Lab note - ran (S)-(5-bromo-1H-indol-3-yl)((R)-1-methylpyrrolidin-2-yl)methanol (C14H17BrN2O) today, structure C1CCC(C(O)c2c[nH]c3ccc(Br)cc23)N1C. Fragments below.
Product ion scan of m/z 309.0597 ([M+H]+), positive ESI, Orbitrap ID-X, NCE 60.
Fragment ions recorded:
strong (>30%): 84.081 96.081 130.065 183.092 207.976 211.123
medium (5-30%): 44.050 212.131
